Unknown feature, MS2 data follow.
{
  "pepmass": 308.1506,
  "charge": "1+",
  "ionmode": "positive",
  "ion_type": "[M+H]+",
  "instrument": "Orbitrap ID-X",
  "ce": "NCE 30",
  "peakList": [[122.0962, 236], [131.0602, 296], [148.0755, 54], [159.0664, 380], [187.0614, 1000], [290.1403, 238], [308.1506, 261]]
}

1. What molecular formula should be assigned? C17H17N5O
2. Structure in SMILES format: Cc1cc(C)cc(NC(=O)Cc2nc(-c3ccccn3)n[nH]2)c1
3. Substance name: N~1~-(3,5-DIMETHYLPHENYL)-2-[3-(2-PYRIDYL)-1H-1,2,4-TRIAZOL-5-YL]ACETAMIDE
